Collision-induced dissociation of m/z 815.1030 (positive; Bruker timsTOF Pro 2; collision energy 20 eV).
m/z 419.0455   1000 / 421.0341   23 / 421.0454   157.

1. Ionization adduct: [2M+Na]+
2. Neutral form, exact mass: 396.0562
3. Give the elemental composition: C15H16N4O5S2
4. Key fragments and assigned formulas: 419.0455 C15H16N4NaO5S2+
